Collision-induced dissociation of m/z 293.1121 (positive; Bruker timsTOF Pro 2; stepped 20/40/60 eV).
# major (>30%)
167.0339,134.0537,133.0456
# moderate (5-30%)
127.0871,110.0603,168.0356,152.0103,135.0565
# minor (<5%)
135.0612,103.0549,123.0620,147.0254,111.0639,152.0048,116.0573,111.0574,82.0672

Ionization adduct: [M+H]+. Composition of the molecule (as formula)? C15H17FN2OS. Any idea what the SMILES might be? Cc1noc(C)c1CNC1CCSc2c(F)cccc21.
